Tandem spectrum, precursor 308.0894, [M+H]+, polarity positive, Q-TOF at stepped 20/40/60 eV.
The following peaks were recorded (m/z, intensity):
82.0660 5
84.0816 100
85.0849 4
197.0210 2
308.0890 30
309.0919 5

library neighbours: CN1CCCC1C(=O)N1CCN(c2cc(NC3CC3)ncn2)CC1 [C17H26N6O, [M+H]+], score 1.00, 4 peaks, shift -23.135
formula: C14H17N3OS2
smiles: Cc1ccc(-c2csc(NC(=O)C3CCCN3C)n2)s1
